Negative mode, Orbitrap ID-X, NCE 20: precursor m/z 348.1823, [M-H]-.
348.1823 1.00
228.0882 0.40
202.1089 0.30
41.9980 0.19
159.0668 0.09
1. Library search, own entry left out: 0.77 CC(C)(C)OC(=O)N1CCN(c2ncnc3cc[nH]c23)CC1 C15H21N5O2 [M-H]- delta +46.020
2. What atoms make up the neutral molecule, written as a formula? C20H23N5O
3. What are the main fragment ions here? 228.0882 C11H10N5O-, 202.1089 C10H12N5-, 159.0668 C8H7N4-, 41.9980 CNO-
4. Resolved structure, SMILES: CCC(C(=O)NCCNc1ccc(-n2cccc2)nn1)c1ccccc1
